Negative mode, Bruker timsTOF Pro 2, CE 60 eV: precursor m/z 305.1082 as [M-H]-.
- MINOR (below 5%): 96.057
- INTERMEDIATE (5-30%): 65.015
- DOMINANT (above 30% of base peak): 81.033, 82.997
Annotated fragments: 96.057 C4H6N3-, 82.997 C4H3S-, 81.033 C5H5O-, 65.015 C3HN2-
Label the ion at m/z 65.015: C3HN2-
Anyone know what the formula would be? C14H18N4O2S
Unsaturation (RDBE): 8
Candidate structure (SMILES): CC(C)C(NC(=O)c1cccs1)C(=O)Nc1ccn(C)n1
